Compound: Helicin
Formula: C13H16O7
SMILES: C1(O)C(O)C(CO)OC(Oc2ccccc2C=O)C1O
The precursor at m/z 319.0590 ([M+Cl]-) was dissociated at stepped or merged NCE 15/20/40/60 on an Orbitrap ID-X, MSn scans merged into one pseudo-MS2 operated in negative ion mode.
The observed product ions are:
65.040 | 13 = C5H5-; 93.035 | 100 = C6H5O-; 121.029 | 33 = C7H5O2-; 319.059 | 22
